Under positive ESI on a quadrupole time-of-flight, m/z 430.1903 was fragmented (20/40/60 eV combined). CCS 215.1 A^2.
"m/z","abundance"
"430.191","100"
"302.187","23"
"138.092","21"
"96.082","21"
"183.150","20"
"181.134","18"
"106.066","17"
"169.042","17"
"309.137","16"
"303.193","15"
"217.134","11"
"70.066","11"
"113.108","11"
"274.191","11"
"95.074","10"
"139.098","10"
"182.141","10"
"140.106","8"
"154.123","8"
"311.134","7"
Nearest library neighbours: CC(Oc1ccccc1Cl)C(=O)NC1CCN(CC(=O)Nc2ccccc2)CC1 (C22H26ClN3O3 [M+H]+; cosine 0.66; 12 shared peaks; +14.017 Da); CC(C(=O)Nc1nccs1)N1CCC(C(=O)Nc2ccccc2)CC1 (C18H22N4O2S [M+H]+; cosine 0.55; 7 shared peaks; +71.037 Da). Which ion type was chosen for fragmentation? [M+H]+. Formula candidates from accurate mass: C23H28ClN3O3 (+2.6 ppm), C18H31N5O3S2 (-8.9 ppm), C18H24N9O2P (+9.2 ppm); 134 CHNOPSFCl formulas within 10 ppm. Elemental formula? C23H28ClN3O3. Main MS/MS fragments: 302.187 C17H24N3O2+; 183.150 C10H19N2O+; 181.134 C10H17N2O+; 138.092 C8H12NO+; 96.082 C6H10N+. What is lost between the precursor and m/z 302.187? C6H5ClO. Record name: 2-(4-chlorophenoxy)-2-methyl-N-{1-[(phenylcarbamoyl)methyl]piperidin-4-yl}propanamide. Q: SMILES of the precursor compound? CC(C)(Oc1ccc(Cl)cc1)C(=O)NC1CCN(CC(=O)Nc2ccccc2)CC1.
